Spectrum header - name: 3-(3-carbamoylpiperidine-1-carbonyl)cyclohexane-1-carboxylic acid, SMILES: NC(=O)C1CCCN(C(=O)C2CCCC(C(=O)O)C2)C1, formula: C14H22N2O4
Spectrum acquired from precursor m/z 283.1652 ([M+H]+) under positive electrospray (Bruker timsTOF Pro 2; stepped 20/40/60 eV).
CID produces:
s over 30%: [81.0702,84.0810,112.0759,129.1025,265.1552]
m 5 to 30%: [79.0543,100.0756,109.0648,127.0758,155.0705,237.1608,266.1382,283.1659]
w up to 5%: [130.0862,220.1344]
